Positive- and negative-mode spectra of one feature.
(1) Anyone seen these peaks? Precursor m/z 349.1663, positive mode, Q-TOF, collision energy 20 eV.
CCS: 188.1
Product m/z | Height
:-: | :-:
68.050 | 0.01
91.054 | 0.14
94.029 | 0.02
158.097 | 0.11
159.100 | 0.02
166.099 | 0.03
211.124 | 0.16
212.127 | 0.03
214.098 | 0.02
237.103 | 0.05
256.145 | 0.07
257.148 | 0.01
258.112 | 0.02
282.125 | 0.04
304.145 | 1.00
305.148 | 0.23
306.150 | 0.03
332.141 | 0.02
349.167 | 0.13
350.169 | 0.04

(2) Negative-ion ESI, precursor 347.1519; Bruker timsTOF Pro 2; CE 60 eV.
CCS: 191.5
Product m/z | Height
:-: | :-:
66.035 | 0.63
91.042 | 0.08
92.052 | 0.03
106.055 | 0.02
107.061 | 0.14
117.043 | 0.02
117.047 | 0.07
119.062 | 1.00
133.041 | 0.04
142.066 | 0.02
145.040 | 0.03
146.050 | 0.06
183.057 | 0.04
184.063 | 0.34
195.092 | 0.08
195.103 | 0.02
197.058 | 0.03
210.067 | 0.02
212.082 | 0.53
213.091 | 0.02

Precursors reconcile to 348.1590 from 349.1663 as [M+H]+, 348.1592 from 347.1519 as [M-H]-.
FORMULA	C20H20N4O2
FRAGMENTS	from the [M+H]+ precursor, 304.145 C19H18N3O+; 256.145 C15H18N3O+; 237.103 C15H13N2O+; 211.124 C14H15N2+; 91.054 C7H7+
SMILES	NC(=O)CN(Cc1ccccc1)c1cccc(NC(=O)c2ccc[nH]2)c1
